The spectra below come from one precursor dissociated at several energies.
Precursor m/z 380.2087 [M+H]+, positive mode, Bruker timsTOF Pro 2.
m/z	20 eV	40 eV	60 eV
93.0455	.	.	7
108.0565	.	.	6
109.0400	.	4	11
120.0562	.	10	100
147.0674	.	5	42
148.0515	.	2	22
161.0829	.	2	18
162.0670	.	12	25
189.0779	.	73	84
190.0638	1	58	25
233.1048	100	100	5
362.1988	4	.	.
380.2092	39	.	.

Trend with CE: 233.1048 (C11H13N4O2+) dominant early, 120.0562 (C6H6N3+) dominant late.
- Which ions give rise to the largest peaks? 233.1048 C11H13N4O2+; 189.0779 C9H9N4O+; 162.0670 C8H8N3O+; 161.0829 C8H9N4+; 148.0515 C7H6N3O+; 147.0674 C7H7N4+; 120.0562 C6H6N3+; 109.0400 C5H5N2O+
- Which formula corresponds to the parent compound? C21H25N5O2
- Proposed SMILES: CCc1ccc(C2CNCCN2C(=O)c2nc(-c3cnn(C)c3)oc2C)cc1
